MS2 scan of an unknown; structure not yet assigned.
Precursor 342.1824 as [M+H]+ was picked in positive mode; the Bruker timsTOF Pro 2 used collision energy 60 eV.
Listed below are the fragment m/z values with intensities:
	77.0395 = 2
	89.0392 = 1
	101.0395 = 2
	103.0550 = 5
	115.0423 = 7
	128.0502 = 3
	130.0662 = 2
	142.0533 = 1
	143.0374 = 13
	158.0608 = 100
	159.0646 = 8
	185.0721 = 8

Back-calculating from [M+H]+, 342.1824 - 1.0073 yields a neutral mass of 341.1751 Da.
Neutral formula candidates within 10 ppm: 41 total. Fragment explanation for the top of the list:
C12H23N9OS +1.5 ppm, 88%
C19H23N3O3 +3.5 ppm, 99%
C13H24N7O2P +6.5 ppm, 89%
With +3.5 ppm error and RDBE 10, C19H23N3O3 fits the fragments better than the alternatives.
Identify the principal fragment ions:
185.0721 C11H9N2O+, loss of C8H15NO2
158.0608 C10H8NO+, loss of C9H16N2O2
143.0374 C9H5NO+, loss of C10H19N2O2
115.0423 C8H5N+, loss of C11H19N2O3
Best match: 4-(6-methoxyquinoline-2-carbonyl)-3-(2-methylpropyl)piperazin-2-one (C19H23N3O3), SMILES N1CCN(C(=O)c2ccc3cc(OC)ccc3n2)C(CC(C)C)C1=O
Spatial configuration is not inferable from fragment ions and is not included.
